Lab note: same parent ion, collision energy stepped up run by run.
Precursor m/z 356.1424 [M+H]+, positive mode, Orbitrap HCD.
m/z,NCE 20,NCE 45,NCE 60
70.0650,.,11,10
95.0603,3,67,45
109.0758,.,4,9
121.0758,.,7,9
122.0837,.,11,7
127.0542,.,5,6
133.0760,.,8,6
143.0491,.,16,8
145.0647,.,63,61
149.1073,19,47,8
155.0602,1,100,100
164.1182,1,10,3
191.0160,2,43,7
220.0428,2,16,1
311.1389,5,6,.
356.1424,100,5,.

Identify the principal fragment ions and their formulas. 220.0428 C11H10NO2S+; 191.0160 C10H7O2S+; 149.1073 C9H13N2+; 122.0837 C7H10N2+; 95.0603 C5H7N2+; 70.0650 C4H8N+. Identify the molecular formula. C19H21N3O2S. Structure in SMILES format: Cn1cc(C2CCCN(S(=O)(=O)c3cccc4ccccc34)C2)cn1.
